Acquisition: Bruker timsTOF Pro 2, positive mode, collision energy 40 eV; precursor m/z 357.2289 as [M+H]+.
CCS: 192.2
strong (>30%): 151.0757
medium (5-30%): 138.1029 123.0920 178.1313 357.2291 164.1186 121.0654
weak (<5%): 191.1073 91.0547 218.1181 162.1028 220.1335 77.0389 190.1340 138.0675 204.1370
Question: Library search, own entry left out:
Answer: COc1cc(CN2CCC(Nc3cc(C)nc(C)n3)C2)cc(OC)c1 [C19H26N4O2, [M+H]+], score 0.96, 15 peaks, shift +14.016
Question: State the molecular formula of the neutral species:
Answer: C20H28N4O2
Question: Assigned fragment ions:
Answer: 191.1073 C12H15O2+, 164.1186 C9H14N3+, 151.0757 C9H11O2+, 138.1029 C7H12N3+, 123.0920 C7H11N2+, 121.0654 C8H9O+, 91.0547 C7H7+
Question: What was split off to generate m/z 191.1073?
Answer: C8H14N4
Question: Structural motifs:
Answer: methoxy, tertiary amine, benzene ring, pyrrolidine, pyrimidine
Question: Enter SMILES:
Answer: CCc1cc(NC2CCN(Cc3cc(OC)cc(OC)c3)C2)nc(C)n1
